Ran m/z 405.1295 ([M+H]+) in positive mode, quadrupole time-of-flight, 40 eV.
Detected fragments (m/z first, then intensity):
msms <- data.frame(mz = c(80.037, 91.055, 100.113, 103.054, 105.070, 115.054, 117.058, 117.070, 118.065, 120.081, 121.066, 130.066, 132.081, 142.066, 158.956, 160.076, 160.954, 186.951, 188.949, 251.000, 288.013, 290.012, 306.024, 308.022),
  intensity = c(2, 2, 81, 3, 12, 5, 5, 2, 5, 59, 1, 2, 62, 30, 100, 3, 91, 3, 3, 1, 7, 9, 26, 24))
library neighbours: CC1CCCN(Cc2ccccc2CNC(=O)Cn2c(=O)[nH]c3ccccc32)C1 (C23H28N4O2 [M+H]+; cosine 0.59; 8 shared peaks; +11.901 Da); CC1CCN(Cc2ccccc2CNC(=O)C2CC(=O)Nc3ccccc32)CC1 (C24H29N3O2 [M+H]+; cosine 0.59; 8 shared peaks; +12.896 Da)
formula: C19H25BrN4O
fragments: 158.956 C4H4BrN2+, 132.081 C9H10N+, 100.113 C6H14N+
smiles: CC1CCN(C(CNC(=O)Cn2cc(Br)cn2)c2ccccc2)CC1
name: 2-(4-bromo-1H-pyrazol-1-yl)-N-[2-(4-methylpiperidin-1-yl)-2-phenylethyl]acetamide
